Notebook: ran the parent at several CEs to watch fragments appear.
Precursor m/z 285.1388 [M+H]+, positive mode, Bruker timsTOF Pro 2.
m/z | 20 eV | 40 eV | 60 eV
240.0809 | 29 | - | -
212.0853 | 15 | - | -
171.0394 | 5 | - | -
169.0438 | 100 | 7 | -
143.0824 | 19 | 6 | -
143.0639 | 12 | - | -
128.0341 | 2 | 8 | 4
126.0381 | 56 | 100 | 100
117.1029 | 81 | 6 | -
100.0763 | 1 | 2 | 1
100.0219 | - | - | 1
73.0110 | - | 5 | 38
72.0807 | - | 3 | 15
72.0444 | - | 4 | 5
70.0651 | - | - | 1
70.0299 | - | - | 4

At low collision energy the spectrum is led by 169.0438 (C7H9N2OS+); at high energy, 126.0381 (C6H8NS+) takes over.
fragments	240.0809 C10H14N3O2S+, 212.0853 C9H14N3OS+, 169.0438 C7H9N2OS+, 143.0824 C6H11N2O2+, 143.0639 C6H11N2S+, 126.0381 C6H8NS+, 117.1029 C5H13N2O+, 72.0807 C4H10N+
formula	C12H20N4O2S
smiles	Cc1csc(C(C)NC(=O)NC(C)C(=O)N(C)C)n1
